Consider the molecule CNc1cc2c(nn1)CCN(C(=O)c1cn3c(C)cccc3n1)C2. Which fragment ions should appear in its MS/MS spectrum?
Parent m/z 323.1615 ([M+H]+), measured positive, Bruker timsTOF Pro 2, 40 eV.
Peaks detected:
|ProductMz|RA|annotation|
|---:|---:|---:|
|163.0985|100|C8H11N4+|
|159.0565|37|C9H7N2O+|
|162.0899|35||
|108.0667|31|C6H8N2+|
|222.1026|27||
|81.0715|22||
|233.1294|8||
CCS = 147.6
